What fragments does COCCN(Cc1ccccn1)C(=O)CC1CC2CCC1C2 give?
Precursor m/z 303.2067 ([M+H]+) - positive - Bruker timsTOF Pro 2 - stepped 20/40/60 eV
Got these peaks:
67.055 5
80.051 4
92.050 23
94.066 2
95.086 6
106.066 4
109.102 13
118.066 3
135.092 36
167.119 100
271.181 6
303.207 43
